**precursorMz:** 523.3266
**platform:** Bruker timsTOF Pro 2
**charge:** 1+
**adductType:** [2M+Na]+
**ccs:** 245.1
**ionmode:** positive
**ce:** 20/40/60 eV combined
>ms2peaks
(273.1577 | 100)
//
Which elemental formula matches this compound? C14H22N2O2
Fragment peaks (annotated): 273.1577 C14H22N2NaO2+
